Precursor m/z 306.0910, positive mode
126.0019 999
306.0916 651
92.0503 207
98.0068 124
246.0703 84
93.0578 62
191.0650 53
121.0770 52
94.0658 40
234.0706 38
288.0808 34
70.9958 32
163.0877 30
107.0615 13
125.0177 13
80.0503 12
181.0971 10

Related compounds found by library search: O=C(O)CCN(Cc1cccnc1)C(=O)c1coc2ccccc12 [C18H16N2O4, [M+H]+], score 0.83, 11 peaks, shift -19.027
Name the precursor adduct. [M+H]+
Candidate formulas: C14H15N3O3S (+1.0 ppm), C22H11NO (-1.1 ppm), C11H13F2N3O5 (+4.6 ppm), C9H15F4N3O2S (+5.3 ppm), C10H17ClN5O2P (+9.5 ppm); 53 CHNOPSFCl formulas within 10 ppm
Formula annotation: C14H15N3O3S
MS2 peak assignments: 246.0703 C12H12N3OS+, 126.0019 C5H4NOS+, 98.0068 C4H4NS+, 93.0578 C6H7N+, 92.0503 C6H6N+
Structure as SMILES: Cc1ncsc1C(=O)N(CCC(=O)O)Cc1cccnc1
Which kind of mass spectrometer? Bruker timsTOF Pro 2
Energy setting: 20/40/60 eV combined
CCS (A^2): 170.0
